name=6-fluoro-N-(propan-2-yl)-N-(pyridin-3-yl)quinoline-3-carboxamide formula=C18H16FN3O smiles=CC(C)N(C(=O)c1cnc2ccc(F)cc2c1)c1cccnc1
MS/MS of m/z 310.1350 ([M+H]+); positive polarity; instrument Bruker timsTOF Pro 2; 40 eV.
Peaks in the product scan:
strong (>30%): 96.045 146.040 [C9H5FN+] 147.048 [C9H6FN+] 148.056 [C9H7FN+] 174.036 [C10H5FNO+] 176.051 [C10H7FNO+] 268.088 [C15H11FN3O+]
medium (5-30%): 95.061 [C5H7N2+] 121.040 [C6H5N2O+] 135.092 164.051 173.051 [C10H6FN2+]
CCS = 173.1
